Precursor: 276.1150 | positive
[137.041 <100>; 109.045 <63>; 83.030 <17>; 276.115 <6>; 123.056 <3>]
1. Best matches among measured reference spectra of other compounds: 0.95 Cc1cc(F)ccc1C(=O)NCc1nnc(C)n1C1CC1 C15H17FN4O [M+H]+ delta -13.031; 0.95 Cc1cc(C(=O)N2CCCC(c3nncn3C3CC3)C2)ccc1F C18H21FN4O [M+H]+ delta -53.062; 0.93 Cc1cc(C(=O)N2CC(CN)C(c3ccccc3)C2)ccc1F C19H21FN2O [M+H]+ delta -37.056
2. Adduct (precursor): [M+H]+
3. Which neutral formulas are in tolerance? C16H18ClNO (+0.1 ppm), C14H14FN3O2 (+2.6 ppm), C14H17N3OS (-5.5 ppm), C9H15ClFN7 (+5.7 ppm), C9H17N5O3S (+9.1 ppm); 23 CHNOPSFCl formulas within 10 ppm
4. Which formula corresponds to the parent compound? C14H14FN3O2
5. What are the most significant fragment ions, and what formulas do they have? 137.041 C8H6FO+, 109.045 C7H6F+
6. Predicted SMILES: Cc1cc(F)cc(C(=O)NCc2nnc(C3CC3)o2)c1
7. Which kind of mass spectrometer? Bruker timsTOF Pro 2
8. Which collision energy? stepped 20/40/60 eV
9. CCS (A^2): 167.1
